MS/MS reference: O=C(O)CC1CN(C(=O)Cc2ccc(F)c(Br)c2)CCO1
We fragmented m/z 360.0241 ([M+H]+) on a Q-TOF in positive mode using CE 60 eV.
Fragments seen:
|m/z (Th)|int|
|---|---|
|186.956|100|
|128.069|3|
|108.038|27|
|107.030|13|
|100.076|4|
|86.061|25|
|82.066|3|
